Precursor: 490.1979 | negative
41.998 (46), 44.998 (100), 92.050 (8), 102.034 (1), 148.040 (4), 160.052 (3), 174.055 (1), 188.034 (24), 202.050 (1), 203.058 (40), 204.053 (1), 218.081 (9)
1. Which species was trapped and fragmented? [M+HCOO]-
2. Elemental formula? C26H27N3O4
3. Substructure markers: 41.998 = cyanate
4. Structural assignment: C1(=O)CC(NC(=O)NC(c2ccccc2)c2ccccc2)CN1c1ccc(OC)c(OC)c1
5. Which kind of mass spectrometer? Orbitrap ID-X
6. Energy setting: NCE 60%
